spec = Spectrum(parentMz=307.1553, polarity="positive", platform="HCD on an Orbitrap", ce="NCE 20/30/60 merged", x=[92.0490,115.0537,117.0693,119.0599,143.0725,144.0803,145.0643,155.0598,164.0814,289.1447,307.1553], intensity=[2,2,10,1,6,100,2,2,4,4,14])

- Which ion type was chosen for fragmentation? [M+H]+
- Formulas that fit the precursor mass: C18H18N4O (-0.1 ppm), C12H23ClF4N2 (-1.8 ppm), C7H21ClF2N8O (-4.8 ppm); 15 CHNOPSFCl formulas within 5 ppm
- Molecular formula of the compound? C18H18N4O
- Structural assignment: O=C(NCCc1c[nH]c2ccccc12)c1cc(C2CC2)ncn1
